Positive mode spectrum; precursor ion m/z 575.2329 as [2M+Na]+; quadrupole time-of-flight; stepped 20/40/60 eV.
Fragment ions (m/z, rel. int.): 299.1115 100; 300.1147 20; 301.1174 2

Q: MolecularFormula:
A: C13H16N4O3
